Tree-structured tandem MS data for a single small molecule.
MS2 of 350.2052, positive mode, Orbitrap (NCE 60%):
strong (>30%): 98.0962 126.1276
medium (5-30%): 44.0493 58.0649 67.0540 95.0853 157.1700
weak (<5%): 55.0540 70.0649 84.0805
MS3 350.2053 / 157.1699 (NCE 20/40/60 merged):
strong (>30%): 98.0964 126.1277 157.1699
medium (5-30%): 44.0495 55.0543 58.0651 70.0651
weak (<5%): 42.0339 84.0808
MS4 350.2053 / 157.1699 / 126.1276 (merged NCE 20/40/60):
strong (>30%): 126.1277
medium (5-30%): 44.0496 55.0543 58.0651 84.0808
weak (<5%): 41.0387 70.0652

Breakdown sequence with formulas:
C16H27F3N3O2+, minus C7H6F3NO2 gives C9H21N2+, minus CH5N gives C8H16N+
What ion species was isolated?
[M+H]+
What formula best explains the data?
C16H26F3N3O2
Compound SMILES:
CN(CCC1CCCCN1C)C(=O)C1CCC(C(F)(F)F)NC1=O
